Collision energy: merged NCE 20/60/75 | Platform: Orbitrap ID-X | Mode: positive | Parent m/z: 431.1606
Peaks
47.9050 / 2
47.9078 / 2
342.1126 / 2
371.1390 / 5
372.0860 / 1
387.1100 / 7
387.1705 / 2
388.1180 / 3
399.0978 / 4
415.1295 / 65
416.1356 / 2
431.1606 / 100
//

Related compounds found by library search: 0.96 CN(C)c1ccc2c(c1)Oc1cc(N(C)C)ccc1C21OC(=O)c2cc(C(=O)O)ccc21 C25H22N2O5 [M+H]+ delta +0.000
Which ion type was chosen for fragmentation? [M]+
What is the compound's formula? C25H23N2O5+
Class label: Organoheterocyclic compounds > Benzopyrans > 1-benzopyrans
Groups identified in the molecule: carboxylic acid, aniline nitrogen, benzene ring
SMILES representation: CN(C)c1ccc2c(-c3ccc(C(=O)O)cc3C(=O)O)c3ccc(=[N+](C)C)cc-3oc2c1
Identify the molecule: 5-carboxy methylrhodamine
